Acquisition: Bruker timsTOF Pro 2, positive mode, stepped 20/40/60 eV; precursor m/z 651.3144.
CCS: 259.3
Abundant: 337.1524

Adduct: [2M+Na]+
Formula: C18H22N2O3
Precursor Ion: C36H44N4NaO6+
Fragments: 337.1524 C18H22N2NaO3+
Rdbe: 9
